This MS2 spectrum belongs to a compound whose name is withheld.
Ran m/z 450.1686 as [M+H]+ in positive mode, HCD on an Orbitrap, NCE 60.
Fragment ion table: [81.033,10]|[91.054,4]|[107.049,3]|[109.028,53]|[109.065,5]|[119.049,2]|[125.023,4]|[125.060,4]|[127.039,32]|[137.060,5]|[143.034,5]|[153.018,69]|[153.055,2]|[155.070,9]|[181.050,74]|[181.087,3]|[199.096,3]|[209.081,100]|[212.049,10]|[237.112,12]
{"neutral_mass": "449.1621", "precursor_ion": "C21H28N3O6S+", "fragments": "237.112 C13H17O4+, 212.049 C8H10N3O2S+, 209.081 C11H13O4+", "formula": "C21H27N3O6S", "rdbe": "10", "groups": "amide, aniline nitrogen, sulfonamide, benzene ring", "smiles": "CCOc1cc(C(=O)Nc2ccc3c(c2)N(C)S(=O)(=O)N3C)cc(OCC)c1OCC"}
